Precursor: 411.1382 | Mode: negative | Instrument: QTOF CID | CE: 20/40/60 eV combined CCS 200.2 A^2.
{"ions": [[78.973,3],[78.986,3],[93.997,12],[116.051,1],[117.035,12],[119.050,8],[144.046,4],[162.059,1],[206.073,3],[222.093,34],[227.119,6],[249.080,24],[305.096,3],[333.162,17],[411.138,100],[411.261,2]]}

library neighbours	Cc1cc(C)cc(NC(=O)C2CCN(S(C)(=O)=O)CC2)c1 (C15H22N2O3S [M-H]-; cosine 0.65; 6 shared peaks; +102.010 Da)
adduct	[M-H]-
formula	C22H24N2O4S
smiles	c1(C(NC(=O)C2CCN(S(C)(=O)=O)CC2)c2ccccc2)cc2ccccc2o1
